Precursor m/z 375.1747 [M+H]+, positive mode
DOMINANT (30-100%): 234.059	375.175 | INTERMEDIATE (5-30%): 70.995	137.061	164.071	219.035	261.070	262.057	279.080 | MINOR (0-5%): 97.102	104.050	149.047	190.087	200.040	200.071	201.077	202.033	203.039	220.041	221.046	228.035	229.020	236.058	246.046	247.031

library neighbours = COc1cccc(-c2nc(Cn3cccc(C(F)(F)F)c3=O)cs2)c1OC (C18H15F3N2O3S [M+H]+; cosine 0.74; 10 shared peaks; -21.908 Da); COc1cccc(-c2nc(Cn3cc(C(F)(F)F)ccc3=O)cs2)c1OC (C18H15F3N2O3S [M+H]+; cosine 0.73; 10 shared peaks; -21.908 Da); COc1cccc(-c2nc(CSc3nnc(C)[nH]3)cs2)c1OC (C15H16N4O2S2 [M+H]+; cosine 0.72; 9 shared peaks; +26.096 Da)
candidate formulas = C20H26N2O3S (+2.7 ppm), C19H28ClFO4 (+3.8 ppm), C14H31ClN2O5S (+8.6 ppm), C20H23FN2O4 (+8.7 ppm), C15H31ClO8 (-8.9 ppm); 89 CHNOPSFCl formulas within 10 ppm
formula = C20H26N2O3S
precursor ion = C20H27N2O3S+
fragments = 279.080 C13H15N2O3S+, 261.070 C13H13N2O2S+, 234.059 C12H12NO2S+, 219.035 C11H9NO2S+, 137.061 C8H9O2+
smiles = c1(-c2cccc(OC)c2OC)nc(CC(=O)NC2CCC(C)CC2)cs1
instrument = Bruker timsTOF Pro 2
collision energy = 20/40/60 eV combined
ccs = 196.1
